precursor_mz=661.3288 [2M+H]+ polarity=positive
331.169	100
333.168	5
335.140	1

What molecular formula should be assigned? C15H26N2O4S
Which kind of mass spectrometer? Bruker timsTOF Pro 2
Energy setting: 20 eV
Collision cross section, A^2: 243.1
